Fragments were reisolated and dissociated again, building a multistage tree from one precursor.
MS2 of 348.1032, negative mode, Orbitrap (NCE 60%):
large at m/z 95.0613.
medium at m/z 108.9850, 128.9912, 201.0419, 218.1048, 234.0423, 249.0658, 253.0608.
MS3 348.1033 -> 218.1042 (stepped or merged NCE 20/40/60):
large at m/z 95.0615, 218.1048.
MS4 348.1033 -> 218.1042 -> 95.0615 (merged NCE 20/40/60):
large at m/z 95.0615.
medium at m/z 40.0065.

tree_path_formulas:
C16H16ClFN5O- -(C6H4ClF)-> C10H12N5O-
- Adduct: [M-H]-
- Formula: C16H17ClFN5O
- Structure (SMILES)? CC(C)C(Nc1nc2c(cnn2C)c(=O)[nH]1)c1ccc(Cl)cc1F
